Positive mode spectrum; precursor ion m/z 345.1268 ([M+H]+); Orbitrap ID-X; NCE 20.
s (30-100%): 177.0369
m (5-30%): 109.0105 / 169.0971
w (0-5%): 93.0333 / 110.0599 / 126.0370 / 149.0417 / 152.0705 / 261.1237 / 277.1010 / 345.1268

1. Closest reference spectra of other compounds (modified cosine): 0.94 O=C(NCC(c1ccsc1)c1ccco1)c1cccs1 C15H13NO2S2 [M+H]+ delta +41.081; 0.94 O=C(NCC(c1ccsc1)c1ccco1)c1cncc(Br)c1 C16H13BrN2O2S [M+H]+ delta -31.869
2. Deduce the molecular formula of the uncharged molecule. C18H20N2O3S
3. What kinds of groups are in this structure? amide, furan, thiophene
4. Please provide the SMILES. Cc1noc(C)c1CCC(=O)NCC(c1ccsc1)c1ccco1
